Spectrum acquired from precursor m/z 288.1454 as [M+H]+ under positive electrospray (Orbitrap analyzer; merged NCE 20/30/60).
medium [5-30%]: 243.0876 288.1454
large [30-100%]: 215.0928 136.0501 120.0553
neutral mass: 287.1382
formula: C14H17N5O2
smiles: CN(C)C(=O)C1CCCN1C(=O)c1nccn2ccnc12
